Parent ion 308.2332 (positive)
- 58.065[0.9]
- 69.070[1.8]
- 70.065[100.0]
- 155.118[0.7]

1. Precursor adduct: [M+H]+
2. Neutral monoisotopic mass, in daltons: 307.2260
3. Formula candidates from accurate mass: C17H29N3O2 (-0.2 ppm), C10H29N9S (-2.4 ppm), C12H30ClN7 (+2.6 ppm), C10H26FN9O (+4.8 ppm); 5 CHNOPSFCl formulas within 5 ppm
4. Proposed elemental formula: C17H29N3O2
5. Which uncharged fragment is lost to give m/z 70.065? C13H22N2O2
6. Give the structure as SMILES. CC(NC(=O)N1CCCC1C(=O)NC1CC1)C1CCCCC1
7. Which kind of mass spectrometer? Orbitrap ID-X
8. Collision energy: NCE 60
